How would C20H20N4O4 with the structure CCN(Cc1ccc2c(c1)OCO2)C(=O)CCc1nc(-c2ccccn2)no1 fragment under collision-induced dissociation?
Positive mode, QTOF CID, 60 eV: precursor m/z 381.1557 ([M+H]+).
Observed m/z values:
77.0385;25%|79.0542;9%|105.0337;13%|135.0445;100%
